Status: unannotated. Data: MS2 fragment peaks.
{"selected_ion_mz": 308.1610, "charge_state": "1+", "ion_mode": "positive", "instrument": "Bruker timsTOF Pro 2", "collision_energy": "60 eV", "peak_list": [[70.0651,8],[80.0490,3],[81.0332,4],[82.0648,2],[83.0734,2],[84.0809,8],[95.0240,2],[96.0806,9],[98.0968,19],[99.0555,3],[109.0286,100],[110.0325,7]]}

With [M+H]+ as the ion type, we get M = 308.1610 - 1.0073 = 307.1537.
With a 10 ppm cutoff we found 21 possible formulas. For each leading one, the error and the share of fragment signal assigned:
C15H21N3O4 +1.7 ppm, 100%
C13H23F2N3OS +2.4 ppm, 100%
C9H22N7O3P +5.0 ppm, 100%
C13H18FN7O -6.4 ppm, 100%
C13H20F3N3O2 +9.6 ppm, 100%
Result: C15H21N3O4 (+1.7 ppm, RDBE 7). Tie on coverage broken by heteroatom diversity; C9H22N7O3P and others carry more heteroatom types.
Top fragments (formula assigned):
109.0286 C6H5O2+, loss of C9H17N3O2
98.0968 C6H12N+, loss of C9H10N2O4
96.0806 C6H10N+, loss of C9H12N2O4
84.0809 C5H10N+, loss of C10H12N2O4; tetrahydropyridinium (piperidine type)
81.0332 C5H5O+, loss of C10H17N3O3
70.0651 C4H8N+, loss of C11H14N2O4
Putative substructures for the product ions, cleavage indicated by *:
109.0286 *C(=O)c1occc1C
98.0968 *CN1CCC(*)CC1
96.0806 *CN1CCC(*)CC1
84.0809 *C1CCN(*)CC1
ID: Cc1ccoc1C(=O)NC1CCN(CC2COC(=O)N2)CC1  FORMULA: C15H21N3O4
